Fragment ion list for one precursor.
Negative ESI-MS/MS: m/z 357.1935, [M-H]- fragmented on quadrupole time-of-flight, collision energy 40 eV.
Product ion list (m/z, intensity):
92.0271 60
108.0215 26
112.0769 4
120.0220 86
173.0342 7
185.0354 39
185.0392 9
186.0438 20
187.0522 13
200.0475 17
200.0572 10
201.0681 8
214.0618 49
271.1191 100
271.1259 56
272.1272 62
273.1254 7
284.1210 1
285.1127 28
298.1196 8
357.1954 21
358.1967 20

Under [M-H]-, neutral M equals 357.1935 + 1.0073 = 358.2008 Da.
There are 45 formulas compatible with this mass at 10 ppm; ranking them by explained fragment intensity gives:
C14H27ClN8O +3.2 ppm, 85%
C19H26N4O3 +0.8 ppm, 82%
C12H26N10OS -1.1 ppm, 75%
C16H30ClF3N2O +2.5 ppm, 75%
C12H31FN6OS2 +6.4 ppm, 75%
Fragment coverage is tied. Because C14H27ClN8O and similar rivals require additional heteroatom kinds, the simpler C19H26N4O3 is chosen (+0.8 ppm; RDBE 9).
Fragment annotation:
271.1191 C14H15N4O2-, loss of C5H10O
214.0618 C11H8N3O2-, loss of C8H17NO
185.0354 C10H5N2O2-, loss of C9H20N2O
120.0220 C5H2N3O-, loss of C14H23NO2
92.0271 C4H2N3-, loss of C15H23NO3
Product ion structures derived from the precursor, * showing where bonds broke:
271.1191 *Oc1ccc(C(=O)Nc2cnn(CCN(C)C)c2)cc1
120.0220 *Cn1cc(NC(*)=O)cn1
92.0271 *Cn1cc(N*)cn1
This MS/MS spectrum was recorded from CN(C)CCn1cc(NC(=O)c2ccc(OCC3CCCO3)cc2)cn1, which has the formula C19H26N4O3.
WARNING: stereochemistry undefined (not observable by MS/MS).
